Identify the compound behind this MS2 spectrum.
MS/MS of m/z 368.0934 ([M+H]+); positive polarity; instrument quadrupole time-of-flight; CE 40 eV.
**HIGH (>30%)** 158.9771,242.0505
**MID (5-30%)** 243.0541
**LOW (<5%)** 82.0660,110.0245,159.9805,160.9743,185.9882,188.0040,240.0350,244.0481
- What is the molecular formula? C17H19Cl2N3O2
- Library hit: N-{1-[(3,5-dichlorophenyl)methyl]piperidin-4-yl}-5-methyl-1,2-oxazole-3-carboxamide
- Canonical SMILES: Cc1cc(C(=O)NC2CCN(Cc3cc(Cl)cc(Cl)c3)CC2)no1
